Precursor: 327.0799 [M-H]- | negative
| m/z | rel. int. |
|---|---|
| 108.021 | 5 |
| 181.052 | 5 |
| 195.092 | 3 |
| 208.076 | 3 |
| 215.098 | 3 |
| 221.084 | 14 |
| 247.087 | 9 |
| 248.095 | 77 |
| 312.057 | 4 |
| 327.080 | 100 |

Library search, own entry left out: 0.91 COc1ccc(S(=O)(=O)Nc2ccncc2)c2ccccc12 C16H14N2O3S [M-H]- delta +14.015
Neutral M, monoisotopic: 328.0882
What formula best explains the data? C17H16N2O3S
Assigned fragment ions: 312.057 C16H12N2O3S-
Canonical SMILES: c1cc(-n2cccc2)ccc1NS(=O)(=O)c1ccc(OC)cc1
Which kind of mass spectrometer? Orbitrap ID-X
Energy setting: stepped or merged NCE 20/45/60
